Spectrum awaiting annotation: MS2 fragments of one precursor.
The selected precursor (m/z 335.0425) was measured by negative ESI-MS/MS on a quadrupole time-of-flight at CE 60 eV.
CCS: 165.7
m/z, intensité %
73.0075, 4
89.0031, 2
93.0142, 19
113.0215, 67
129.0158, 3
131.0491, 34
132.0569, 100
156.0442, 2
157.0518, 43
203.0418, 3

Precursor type [M-H]-; M(neutral) = 335.0425 + 1.0073 = 336.0498 Da.
10 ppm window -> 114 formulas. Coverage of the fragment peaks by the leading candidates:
C14H10F2N4O2S +1.6 ppm, 100%
C11H11F3N4O3S -1.8 ppm, 100%
C13H9FN4O6 -2.5 ppm, 100%
Same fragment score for C14H10F2N4O2S and C13H9FN4O6; reported formula C14H10F2N4O2S (error +1.6 ppm, RDBE 11).
Formulas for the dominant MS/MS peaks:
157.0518 C8H5N4-, loss of C6H4F2O2S
113.0215 C6H3F2-, loss of C8H6N4O2S
93.0142 C6H2F-, loss of C8H7FN4O2S
73.0075 C6H-, loss of C8H8F2N4O2S
For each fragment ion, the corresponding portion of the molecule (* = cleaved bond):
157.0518 *Nc1cnccc1-n1cccn1
113.0215 *c1ccc(F)c(F)c1
Annotation: O=S(=O)(Nc1cnccc1-n1cccn1)c1ccc(F)c(F)c1, C14H10F2N4O2S
